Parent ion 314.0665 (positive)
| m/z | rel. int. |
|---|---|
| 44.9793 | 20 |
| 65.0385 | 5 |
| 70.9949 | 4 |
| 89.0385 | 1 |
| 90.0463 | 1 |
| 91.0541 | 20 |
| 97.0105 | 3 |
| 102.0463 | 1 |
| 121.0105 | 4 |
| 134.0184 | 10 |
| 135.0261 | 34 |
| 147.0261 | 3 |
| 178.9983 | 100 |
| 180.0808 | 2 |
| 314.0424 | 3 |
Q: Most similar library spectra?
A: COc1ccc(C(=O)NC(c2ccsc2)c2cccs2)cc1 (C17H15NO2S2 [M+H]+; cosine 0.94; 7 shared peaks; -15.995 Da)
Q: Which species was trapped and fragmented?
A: [M+H]+
Q: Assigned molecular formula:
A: C17H15NOS2
Q: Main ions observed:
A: 178.9983 C9H7S2+, 97.0105 C5H5S+, 91.0541 C7H7+
Q: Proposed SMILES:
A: Cc1ccccc1C(=O)NC(c1ccsc1)c1cccs1
Q: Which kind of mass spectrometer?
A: Orbitrap ID-X, MSn scans merged into one pseudo-MS2
Q: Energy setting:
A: merged NCE 20/40/45/60
